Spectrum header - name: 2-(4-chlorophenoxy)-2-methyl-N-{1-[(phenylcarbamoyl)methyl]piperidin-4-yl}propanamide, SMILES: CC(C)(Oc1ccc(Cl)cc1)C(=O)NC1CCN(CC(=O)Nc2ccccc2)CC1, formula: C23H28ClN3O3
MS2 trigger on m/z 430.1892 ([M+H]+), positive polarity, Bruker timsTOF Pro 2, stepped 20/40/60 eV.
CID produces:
[70.066 11 | 95.074 10 | 96.082 21 | 106.066 17 | 113.108 11 | 138.092 21 | 139.098 10 | 169.042 17 | 181.134 18 | 183.150 20 | 217.134 11 | 274.191 11 | 302.187 23 | 303.193 15 | 309.137 16 | 430.191 100]
CCS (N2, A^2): 215.1
